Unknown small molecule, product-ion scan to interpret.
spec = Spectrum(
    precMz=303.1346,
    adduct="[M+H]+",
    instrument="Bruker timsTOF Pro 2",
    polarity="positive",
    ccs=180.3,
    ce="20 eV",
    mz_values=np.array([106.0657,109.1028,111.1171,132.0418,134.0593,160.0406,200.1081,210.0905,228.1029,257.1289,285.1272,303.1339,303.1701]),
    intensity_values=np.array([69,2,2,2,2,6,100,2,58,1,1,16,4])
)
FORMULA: C16H18N2O4
SMILES: O=C(Nc1ccc(CC(=O)NCC(=O)O)cc1)C1CC=CC1
